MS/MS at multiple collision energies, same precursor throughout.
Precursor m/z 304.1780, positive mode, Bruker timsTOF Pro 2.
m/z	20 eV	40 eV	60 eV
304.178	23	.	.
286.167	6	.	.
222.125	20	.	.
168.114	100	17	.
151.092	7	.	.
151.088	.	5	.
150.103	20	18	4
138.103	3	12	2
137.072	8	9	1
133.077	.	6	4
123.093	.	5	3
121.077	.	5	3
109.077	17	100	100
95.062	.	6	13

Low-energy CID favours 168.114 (C8H14N3O+), whereas high-energy CID favours 109.077 (C6H9N2+).
Give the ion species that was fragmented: [M+H]+
Identify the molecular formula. C15H21N5O2
Candidate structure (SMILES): Cc1n[nH]c(C)c1CC(=O)NC1CCOC1c1cnn(C)c1
